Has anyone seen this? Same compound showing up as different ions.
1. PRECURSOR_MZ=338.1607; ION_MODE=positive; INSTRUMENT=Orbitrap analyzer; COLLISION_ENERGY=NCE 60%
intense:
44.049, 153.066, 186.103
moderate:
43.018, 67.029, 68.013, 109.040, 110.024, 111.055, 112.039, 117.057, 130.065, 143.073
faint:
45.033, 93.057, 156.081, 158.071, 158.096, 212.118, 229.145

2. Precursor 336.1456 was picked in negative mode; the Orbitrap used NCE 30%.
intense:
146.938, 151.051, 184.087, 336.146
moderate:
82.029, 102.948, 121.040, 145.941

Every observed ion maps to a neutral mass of 337.1534 from 338.1607 as [M+H]+; 337.1529 from 336.1456 as [M-H]-.
State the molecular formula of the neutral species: C18H19N5O2. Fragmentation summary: from the [M+H]+ precursor, 186.103 C11H12N3+; 153.066 C7H9N2O2+; 111.055 C5H7N2O+; 67.029 C3H3N2+; 44.049 C2H6N+. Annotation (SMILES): c1(-c2cc(C3CC3)n(CCNC(=O)c3cnoc3C)n2)ccccn1.
